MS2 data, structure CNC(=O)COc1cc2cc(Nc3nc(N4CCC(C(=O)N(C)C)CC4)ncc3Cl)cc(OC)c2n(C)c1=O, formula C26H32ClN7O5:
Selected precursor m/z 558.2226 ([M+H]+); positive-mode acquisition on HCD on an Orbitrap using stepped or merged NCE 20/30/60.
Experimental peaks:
58.065 / 35%
98.060 / 6%
100.076 / 9%
155.118 / 7%
372.087 / 9%
384.087 / 6%
396.087 / 15%
412.118 / 10%
449.195 / 7%
499.187 / 100%
527.181 / 55%
558.222 / 12%
